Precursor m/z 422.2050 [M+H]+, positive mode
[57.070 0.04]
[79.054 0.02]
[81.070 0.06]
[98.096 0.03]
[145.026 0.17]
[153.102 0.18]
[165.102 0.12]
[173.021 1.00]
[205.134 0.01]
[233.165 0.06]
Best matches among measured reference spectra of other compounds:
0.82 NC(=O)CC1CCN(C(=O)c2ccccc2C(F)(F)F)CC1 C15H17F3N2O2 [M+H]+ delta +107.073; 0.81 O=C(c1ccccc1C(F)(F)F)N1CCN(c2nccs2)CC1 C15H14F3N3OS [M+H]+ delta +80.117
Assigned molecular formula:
C22H26F3N3O2
Interpreted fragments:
233.165 C14H21N2O+, 173.021 C8H4F3O+, 165.102 C9H13N2O+, 153.102 C8H13N2O+, 145.026 C7H4F3+, 98.096 C6H12N+, 81.070 C6H9+, 57.070 C4H9+
Which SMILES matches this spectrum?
CC(C)(C)c1ccc(=O)n(CC2CCN(C(=O)c3ccccc3C(F)(F)F)CC2)n1
MS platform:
Orbitrap ID-X
Energy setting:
NCE 60%
